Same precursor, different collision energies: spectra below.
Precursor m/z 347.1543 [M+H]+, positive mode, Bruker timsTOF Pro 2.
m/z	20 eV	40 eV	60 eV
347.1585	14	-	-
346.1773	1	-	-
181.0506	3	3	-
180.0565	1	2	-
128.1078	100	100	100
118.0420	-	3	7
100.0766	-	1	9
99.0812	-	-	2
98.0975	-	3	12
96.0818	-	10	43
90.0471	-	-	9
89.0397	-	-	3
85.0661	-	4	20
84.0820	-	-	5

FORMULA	C17H22N4O2S
SMILES	COC1CCCN(Cc2nnc(C(=O)Nc3ccc(C)cc3)s2)C1
